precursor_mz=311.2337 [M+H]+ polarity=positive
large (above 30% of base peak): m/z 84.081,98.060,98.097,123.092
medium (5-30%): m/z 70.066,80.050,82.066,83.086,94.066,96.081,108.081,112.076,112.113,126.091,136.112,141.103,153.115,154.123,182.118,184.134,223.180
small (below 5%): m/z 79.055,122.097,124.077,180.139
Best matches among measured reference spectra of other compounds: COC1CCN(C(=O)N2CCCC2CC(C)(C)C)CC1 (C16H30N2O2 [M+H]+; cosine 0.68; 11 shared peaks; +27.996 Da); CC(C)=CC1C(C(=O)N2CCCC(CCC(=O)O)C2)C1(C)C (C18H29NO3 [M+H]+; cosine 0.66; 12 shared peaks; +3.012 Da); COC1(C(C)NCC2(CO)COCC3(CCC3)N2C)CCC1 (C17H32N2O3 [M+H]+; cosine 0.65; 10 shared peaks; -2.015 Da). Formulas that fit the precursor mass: C10H30N8OS (+0.3 ppm), C14H31FN2O4 (-1.2 ppm), C17H30N2O3 (+2.5 ppm), C11H31N6O2P (+5.8 ppm), C17H30F4 (-6.3 ppm); 11 CHNOPSFCl formulas within 10 ppm. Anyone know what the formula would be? C17H30N2O3. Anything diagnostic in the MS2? 84.081 = tetrahydropyridinium (piperidine type). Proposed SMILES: C1C(C(=O)NC2CCCCC2)CCCN1CC1(CO)COC1. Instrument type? Bruker timsTOF Pro 2. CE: 60 eV.
